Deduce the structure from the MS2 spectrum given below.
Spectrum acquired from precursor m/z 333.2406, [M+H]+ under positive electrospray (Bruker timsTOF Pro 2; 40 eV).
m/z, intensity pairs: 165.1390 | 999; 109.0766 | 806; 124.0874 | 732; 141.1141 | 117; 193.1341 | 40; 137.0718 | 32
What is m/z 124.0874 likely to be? C6H10N3+
What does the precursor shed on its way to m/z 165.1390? C7H12N4O
What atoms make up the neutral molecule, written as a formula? C17H28N6O
Count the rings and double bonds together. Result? 7
2D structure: Cc1nn(CC(C)C)c(C)c1CC(=O)NCCCc1nncn1C
